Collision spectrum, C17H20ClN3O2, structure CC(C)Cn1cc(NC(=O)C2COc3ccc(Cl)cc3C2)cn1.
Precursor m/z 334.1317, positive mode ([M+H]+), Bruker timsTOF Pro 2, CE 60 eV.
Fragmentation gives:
n|m/z|intensity
1|103.055|1.00
2|139.032|0.66
3|132.058|0.59
4|131.050|0.25
5|77.039|0.21
6|167.027|0.18
7|141.011|0.16
8|84.056|0.14
